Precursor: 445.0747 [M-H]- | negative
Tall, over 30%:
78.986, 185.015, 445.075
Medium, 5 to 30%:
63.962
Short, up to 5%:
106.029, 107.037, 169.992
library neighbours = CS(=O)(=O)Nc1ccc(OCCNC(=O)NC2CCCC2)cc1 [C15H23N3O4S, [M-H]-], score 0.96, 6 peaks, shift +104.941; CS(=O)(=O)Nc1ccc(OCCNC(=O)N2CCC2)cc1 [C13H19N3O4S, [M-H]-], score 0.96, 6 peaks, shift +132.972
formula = C19H24Cl2N2O4S
precursor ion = C19H23Cl2N2O4S-
class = Sulfanilides
smiles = CN(CCc1ccc(Cl)c(Cl)c1)CC(O)COc1ccc(NS(C)(=O)=O)cc1
instrument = Orbitrap ID-X
collision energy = NCE 20/30/60 merged
